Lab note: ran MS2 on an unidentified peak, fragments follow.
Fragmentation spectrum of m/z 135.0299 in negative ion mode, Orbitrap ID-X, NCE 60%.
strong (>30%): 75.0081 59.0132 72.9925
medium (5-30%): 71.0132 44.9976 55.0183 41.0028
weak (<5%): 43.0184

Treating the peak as [M-H]- leaves a neutral of 135.0299 + 1.0073 = 136.0372 Da.
At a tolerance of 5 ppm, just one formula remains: C4H8O5, with 0.0 ppm error and an RDBE of 1.
Key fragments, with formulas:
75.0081 C2H3O3-, loss of C2H4O2
72.9925 C2HO3-, loss of C2H6O2
71.0132 C3H3O2-, loss of CH4O3
59.0132 C2H3O2-, loss of C2H4O3; acetate or sugar cross-ring ion
55.0183 C3H3O-, loss of CH4O4
44.9976 CHO2-, loss of C3H6O3
41.0028 C2HO-, loss of C2H6O4
Class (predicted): Organic oxygen compounds > Organooxygen compounds
Final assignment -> L-threonic acid, C4H8O5, O=C(O)C(O)C(O)CO
